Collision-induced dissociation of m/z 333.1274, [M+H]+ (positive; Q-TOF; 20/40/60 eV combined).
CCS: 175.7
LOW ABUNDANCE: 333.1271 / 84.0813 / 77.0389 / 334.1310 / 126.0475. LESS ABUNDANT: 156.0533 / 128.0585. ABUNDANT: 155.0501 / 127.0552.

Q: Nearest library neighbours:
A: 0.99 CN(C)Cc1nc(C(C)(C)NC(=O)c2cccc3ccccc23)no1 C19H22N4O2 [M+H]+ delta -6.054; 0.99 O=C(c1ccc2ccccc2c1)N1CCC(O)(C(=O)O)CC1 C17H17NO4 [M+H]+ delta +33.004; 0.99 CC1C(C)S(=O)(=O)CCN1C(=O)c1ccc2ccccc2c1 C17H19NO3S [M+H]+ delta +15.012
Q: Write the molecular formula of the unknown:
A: C17H20N2O3S
Q: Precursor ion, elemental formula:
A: C17H21N2O3S+
Q: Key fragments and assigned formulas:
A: 155.0501 C11H7O+, 127.0552 C10H7+
Q: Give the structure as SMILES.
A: C1CN(S(C)(=O)=O)CCC1NC(=O)c1ccc2ccccc2c1
